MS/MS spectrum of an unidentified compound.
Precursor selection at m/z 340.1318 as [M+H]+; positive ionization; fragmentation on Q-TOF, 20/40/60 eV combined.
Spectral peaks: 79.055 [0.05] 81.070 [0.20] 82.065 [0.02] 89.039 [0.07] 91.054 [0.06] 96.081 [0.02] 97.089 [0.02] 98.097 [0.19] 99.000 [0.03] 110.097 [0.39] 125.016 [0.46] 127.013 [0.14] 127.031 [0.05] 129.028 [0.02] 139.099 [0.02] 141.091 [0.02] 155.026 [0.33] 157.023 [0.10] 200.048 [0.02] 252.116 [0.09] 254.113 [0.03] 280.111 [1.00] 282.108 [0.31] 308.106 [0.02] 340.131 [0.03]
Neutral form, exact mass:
339.1237
Deduce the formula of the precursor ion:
C17H23ClNO4+
What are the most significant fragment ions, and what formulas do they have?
280.111 C15H19ClNO2+; 155.026 C8H8ClO+; 125.016 C7H6Cl+; 110.097 C7H12N+; 81.070 C6H9+
Ion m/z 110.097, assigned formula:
C7H12N+
Interpret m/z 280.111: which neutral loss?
C2H4O2
What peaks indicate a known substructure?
125.016 = chlorobenzyl
Elemental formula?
C17H22ClNO4
Anyone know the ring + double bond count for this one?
7
Functional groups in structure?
ester; amide; methoxy; benzene ring; aryl chloride
Write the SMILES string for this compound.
COC(=O)C1(NC(=O)COc2ccc(Cl)cc2C)CCCCC1
